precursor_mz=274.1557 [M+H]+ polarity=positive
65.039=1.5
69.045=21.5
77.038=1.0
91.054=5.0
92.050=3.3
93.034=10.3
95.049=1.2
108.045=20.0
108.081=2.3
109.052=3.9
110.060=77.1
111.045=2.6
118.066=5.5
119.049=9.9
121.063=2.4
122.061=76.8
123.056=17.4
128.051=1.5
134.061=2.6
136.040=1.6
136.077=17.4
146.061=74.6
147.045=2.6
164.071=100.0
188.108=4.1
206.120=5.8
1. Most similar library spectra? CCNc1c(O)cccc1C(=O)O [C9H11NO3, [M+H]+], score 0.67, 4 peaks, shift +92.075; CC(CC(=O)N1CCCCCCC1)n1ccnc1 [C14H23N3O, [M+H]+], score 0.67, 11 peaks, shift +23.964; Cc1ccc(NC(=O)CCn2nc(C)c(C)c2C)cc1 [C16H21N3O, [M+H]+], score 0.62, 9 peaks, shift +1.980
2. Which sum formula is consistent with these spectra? C15H19N3O2
3. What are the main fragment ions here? 164.071 C9H10NO2+, 146.061 C9H8NO+, 122.061 C7H8NO+, 110.060 C6H8NO+, 69.045 C3H5N2+
4. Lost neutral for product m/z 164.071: C6H10N2
5. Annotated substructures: amide; benzene ring; pyrazole
6. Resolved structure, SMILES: CC(C)Oc1ccc(NC(=O)CCn2cccn2)cc1
7. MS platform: Bruker timsTOF Pro 2
8. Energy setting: 40 eV
9. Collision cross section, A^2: 170.6
